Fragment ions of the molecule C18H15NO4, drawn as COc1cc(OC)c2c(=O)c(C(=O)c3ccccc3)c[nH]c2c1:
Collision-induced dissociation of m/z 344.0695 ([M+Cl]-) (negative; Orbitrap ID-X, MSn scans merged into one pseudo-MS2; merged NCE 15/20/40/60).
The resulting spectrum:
- m_z:131.038 h:2
- m_z:148.040 h:5
- m_z:159.032 h:4
- m_z:186.019 h:9
- m_z:188.035 h:4
- m_z:222.056 h:2
- m_z:234.056 h:6
- m_z:235.064 h:3
- m_z:236.071 h:3
- m_z:249.043 h:6
- m_z:250.051 h:9
- m_z:262.051 h:6
- m_z:263.059 h:8
- m_z:264.066 h:27
- m_z:265.074 h:2
- m_z:277.038 h:5
- m_z:278.046 h:4
- m_z:292.061 h:18
- m_z:293.069 h:24
- m_z:308.093 h:100
